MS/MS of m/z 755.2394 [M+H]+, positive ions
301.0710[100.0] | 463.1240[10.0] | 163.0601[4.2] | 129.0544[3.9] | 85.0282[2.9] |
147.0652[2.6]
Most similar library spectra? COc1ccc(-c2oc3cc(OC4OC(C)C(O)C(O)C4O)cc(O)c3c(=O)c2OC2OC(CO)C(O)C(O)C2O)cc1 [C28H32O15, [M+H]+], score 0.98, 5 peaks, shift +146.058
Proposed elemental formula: C34H42O19
NP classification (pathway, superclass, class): Shikimates and Phenylpropanoids / Flavonoids / Flavonols
Propose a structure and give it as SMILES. COc1cc(O)c2c(=O)c(OC3OC(COC4OC(C)C(O)C(OC5OC(C)C(O)C(O)C5O)C4O)C(O)C(O)C3O)c(-c3ccc(O)cc3)oc2c1
Molecule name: Catharticin
Detected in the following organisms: Rhamnus thymifolius, Rhamnus disperma, Rhamnus cathartica
MS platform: Orbitrap ID-X
CE: NCE 15%
